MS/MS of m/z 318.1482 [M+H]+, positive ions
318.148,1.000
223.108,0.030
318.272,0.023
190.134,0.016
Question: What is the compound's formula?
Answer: C16H20ClN5
Question: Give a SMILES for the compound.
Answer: Cc1cc(CNc2ccc(Cl)cn2)nc(N2CCCCC2)n1
Question: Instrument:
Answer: Orbitrap ID-X
Question: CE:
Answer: NCE 20%
